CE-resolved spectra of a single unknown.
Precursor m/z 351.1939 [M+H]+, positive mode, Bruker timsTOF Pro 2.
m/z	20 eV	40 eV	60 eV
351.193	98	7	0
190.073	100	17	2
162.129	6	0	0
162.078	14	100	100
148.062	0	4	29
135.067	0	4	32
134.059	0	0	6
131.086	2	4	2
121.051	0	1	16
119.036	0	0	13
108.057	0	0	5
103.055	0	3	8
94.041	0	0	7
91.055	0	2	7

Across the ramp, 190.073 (C8H8N5O+) is the base peak at the low end and 162.078 (C7H8N5+) at the high end.
formula	C19H22N6O
smiles	CN(CC1(c2ccccc2)CC1)C(=O)CN(C)c1ncnc2nc[nH]c12
